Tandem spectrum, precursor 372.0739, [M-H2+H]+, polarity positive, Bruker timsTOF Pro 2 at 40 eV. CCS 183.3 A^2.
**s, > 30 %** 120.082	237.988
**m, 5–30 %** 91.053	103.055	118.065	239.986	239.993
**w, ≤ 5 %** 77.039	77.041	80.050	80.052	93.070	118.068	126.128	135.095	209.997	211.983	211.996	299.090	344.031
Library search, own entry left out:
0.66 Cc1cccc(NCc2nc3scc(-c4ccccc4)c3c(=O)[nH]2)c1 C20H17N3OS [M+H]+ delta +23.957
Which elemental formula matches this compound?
C16H15ClF3N3O2
Annotated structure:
O=C(c1cnc(OCC(F)(F)F)c(Cl)c1)N1CCCC1c1ccc[nH]1
